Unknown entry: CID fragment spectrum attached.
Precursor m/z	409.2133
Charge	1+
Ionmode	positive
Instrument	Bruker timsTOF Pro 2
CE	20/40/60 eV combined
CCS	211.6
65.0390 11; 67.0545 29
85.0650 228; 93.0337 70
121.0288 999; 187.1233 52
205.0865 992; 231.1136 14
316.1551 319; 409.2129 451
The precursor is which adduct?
[M+H]+
Which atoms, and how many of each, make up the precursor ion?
C24H29N2O4+
MS2 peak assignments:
316.1551 C18H22NO4+; 205.0865 C12H13O3+; 187.1233 C12H15N2+; 121.0288 C7H5O2+; 93.0337 C6H5O+; 85.0650 C5H9O+
What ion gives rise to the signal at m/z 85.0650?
C5H9O+
Q: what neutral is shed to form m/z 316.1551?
C6H7N
Determine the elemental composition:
C24H28N2O4
Double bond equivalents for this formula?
12
Please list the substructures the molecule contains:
amide, benzene ring, piperidine
Putative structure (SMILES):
C1(C(=O)Nc2ccccc2)CCN(C(=O)c2ccc(OCC3CCCO3)cc2)CC1
